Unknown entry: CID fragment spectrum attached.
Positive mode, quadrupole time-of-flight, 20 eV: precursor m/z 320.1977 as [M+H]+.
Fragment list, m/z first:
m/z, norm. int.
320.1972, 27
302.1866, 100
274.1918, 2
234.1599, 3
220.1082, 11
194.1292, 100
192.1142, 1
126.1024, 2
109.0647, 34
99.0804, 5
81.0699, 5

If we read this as [M+H]+, the neutral should be 320.1977 - 1.0073 = 319.1904 Da.
Candidates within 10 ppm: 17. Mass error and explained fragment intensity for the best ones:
C10H25N9OS +0.5 ppm, 99%
C15H30NO4P -2.6 ppm, 100%
C17H25N3O3 +2.6 ppm, 100%
C11H26N7O2P +5.8 ppm, 96%
C10H22FN9O2 +7.4 ppm, 100%
Candidate C17H25N3O3 preferred (+2.6 ppm, RDBE 7); candidates such as C15H30NO4P achieve the same coverage only with more heteroatom kinds.
Fragments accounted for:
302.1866 C17H24N3O2+, loss of water (H2O)
234.1599 C13H20N3O+, loss of C4H6O2
220.1082 C11H14N3O2+, loss of C6H12O
194.1292 C10H16N3O+, loss of C7H10O2
109.0647 C7H9O+, loss of C10H17N3O2
99.0804 C6H11O+, loss of C11H15N3O2
81.0699 C6H9+, loss of C11H17N3O3
Solution: 1-[3-(5-cyclopropyl-1,2,4-oxadiazol-3-yl)piperidine-1-carbonyl]cyclohexan-1-ol (C17H25N3O3), SMILES O=C(N1CCCC(c2noc(C3CC3)n2)C1)C1(O)CCCCC1.
